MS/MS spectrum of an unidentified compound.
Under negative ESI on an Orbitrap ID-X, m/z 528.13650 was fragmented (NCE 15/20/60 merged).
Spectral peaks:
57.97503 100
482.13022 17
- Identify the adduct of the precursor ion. [M+HCOO]-
- Proposed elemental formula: C23H22FN5O4S
- Top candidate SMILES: COc1ccc(NC(=O)C2CCN(C(=O)c3nnc(C(=O)Nc4ccc(F)cc4)s3)CC2)cc1
- Compound: 1-{5-[(4-FLUOROPHENYL)CARBAMOYL]-1,3,4-THIADIAZOLE-2-CARBONYL}-N-(4-METHOXYPHENYL)PIPERIDINE-4-CARBOXAMIDE
